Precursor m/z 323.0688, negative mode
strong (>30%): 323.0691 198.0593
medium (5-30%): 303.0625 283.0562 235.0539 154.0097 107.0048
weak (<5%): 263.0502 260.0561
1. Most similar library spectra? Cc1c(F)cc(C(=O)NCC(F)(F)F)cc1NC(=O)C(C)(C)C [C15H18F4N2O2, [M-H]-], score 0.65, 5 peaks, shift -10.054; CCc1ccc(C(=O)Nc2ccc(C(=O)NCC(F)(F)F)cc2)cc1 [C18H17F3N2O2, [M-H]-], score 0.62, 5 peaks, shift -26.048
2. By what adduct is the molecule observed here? [M-H]-
3. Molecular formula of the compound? C12H15F3N2O3S
4. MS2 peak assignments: 303.0625 C12H13F2N2O3S-, 283.0562 C12H12FN2O3S-, 235.0539 C11H11N2O2S-, 198.0593 C9H12NO2S-
5. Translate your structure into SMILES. CCNS(=O)(=O)c1ccc(CC(=O)NCC(F)(F)F)cc1
6. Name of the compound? 2-[4-(ethylsulfamoyl)phenyl]-N-(2,2,2-trifluoroethyl)acetamide
7. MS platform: Bruker timsTOF Pro 2
8. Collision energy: 20 eV
9. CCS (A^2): 171.7
